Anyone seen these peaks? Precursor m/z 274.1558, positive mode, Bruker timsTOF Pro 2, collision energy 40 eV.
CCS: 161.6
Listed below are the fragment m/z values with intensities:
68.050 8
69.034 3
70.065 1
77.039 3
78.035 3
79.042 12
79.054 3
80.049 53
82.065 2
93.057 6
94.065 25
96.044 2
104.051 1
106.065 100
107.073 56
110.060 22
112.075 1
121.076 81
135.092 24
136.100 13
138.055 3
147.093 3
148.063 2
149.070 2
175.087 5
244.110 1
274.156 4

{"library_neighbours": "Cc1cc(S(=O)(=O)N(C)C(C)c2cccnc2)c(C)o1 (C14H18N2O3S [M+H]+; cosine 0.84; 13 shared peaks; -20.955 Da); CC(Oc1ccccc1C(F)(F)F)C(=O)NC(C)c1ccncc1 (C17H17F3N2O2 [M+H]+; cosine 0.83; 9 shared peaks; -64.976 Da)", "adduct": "[M+H]+", "formula": "C15H19N3O2", "groups": "amide; pyridine", "smiles": "Cc1noc(C)c1CC(=O)N(C)C(C)c1ccncc1"}
